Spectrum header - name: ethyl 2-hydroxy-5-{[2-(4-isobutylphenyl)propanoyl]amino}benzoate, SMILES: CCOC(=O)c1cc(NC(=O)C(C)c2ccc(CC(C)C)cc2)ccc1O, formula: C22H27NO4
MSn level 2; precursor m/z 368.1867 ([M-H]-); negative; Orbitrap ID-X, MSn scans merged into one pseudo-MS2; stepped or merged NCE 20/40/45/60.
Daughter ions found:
78.0346 16
106.0294 11
107.0372 43
108.0450 8
134.0242 36
296.1643 100
322.1431 22
368.1846 54
